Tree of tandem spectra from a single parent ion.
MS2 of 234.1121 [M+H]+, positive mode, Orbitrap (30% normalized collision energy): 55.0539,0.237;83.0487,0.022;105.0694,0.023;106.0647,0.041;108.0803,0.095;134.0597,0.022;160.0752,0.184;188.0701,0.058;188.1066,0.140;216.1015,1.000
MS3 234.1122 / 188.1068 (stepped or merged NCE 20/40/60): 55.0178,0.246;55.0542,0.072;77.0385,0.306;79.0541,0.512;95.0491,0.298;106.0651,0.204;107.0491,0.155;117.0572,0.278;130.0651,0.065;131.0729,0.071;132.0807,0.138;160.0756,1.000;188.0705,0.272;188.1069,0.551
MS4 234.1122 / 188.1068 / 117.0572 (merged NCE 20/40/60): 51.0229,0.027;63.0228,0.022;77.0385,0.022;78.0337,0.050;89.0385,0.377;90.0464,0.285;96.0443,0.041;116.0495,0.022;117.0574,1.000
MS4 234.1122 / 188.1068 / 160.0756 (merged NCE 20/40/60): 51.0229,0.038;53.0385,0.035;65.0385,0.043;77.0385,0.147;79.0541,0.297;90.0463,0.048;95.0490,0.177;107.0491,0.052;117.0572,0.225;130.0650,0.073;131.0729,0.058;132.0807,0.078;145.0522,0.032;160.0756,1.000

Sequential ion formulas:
C13H16NO3+, minus CH2O2 gives C12H14NO+, minus C4H7O gives C8H7N+
C13H16NO3+, minus CH2O2 gives C12H14NO+, minus C2H4 gives C10H10NO+
Question: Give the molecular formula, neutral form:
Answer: C13H15NO3
Question: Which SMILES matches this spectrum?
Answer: Cc1ccc(NC(=O)C2CCC2)cc1C(=O)O
Question: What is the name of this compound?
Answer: 5-(Cyclobutanecarboxamido)-2-methylbenzoic acid
